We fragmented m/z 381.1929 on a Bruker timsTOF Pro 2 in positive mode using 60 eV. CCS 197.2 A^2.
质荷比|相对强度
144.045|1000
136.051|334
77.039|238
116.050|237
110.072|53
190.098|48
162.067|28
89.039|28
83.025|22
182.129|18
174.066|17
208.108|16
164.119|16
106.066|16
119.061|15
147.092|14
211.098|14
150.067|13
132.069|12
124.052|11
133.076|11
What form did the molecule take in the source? [M+H]+
From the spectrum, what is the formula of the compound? C21H24N4O3
Composition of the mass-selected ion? C21H25N4O3+
Structure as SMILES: CCc1onc(-c2ccccc2)c1C(=O)Nc1cc(C2CCCOC2)nn1C
